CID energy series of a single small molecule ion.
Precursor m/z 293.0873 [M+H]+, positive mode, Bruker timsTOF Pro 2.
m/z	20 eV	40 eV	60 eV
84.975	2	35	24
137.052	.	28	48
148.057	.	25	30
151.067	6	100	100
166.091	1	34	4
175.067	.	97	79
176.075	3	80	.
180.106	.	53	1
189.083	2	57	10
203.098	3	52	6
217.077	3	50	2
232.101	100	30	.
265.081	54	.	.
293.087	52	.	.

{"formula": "C13H13FN4OS", "name": "7-fluoro-5-methyl-1-(1,2,3-thiadiazole-4-carbonyl)-2,3,4,5-tetrahydro-1H-1,5-benzodiazepine", "smiles": "C1CN(C)c2cc(F)ccc2N(C(=O)c2csnn2)C1"}
